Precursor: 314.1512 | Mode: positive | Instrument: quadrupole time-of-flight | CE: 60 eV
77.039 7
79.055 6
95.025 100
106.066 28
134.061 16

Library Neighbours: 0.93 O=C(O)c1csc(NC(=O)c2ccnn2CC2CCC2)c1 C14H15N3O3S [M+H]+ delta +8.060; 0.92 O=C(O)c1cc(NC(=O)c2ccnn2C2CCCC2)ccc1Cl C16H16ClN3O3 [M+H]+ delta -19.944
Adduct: [M+H]+
Neutral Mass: 313.1426
Candidate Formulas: C9H24ClN7OS (-3.9 ppm), C17H19N3O3 (+4.1 ppm), C11H20N7O2P (+7.4 ppm); 34 CHNOPSFCl formulas within 10 ppm
Formula: C17H19N3O3
Diagnostic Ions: 77.039 = phenyl
Smiles: Cc1cc(NC(=O)c2ccnn2C2CCCC2)ccc1C(=O)O
Name: 4-(1-cyclopentyl-1H-pyrazole-5-amido)-2-methylbenzoic acid
